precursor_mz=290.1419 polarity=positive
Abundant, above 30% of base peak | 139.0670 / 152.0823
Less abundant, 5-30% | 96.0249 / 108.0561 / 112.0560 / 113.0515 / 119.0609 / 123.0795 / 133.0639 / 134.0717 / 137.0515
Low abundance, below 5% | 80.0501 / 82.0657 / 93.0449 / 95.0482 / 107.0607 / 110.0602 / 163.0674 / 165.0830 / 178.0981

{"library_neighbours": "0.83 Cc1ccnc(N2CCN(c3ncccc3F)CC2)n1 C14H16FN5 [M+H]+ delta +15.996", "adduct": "[M+H]+", "neutral_mass": "289.1339", "formula": "C14H16FN5O", "smiles": "OCc1ccnc(N2CCN(c3ncccc3F)CC2)n1", "instrument": "Bruker timsTOF Pro 2", "collision_energy": "40 eV", "ccs": "166.5"}
